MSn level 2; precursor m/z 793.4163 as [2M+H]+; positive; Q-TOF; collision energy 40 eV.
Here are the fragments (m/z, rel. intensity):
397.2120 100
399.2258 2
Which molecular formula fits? C23H28N2O4
Assigned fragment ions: 397.2120 C23H29N2O4+
